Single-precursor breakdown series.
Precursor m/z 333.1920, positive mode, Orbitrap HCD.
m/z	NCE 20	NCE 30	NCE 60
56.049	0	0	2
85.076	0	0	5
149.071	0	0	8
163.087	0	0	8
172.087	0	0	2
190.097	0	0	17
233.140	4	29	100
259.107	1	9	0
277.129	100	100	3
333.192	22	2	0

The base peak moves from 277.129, C13H17N4O3+, at the lowest energy to 233.140, C12H17N4O+, at the highest.
Adduct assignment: [M+H]+. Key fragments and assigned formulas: 277.129 C13H17N4O3+; 233.140 C12H17N4O+; 190.097 C10H12N3O+. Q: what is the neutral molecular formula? C17H24N4O3. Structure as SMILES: CC1CC(=O)c2ncnc(N3CCN(C(=O)OC(C)(C)C)CC3)c21.
